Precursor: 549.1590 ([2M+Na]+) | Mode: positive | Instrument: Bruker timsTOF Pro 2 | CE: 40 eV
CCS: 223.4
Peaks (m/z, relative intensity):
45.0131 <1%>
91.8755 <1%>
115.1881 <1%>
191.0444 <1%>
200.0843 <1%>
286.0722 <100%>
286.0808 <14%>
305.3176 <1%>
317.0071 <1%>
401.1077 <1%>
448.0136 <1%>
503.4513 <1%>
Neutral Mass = 263.0841
Formula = C11H13N5OS
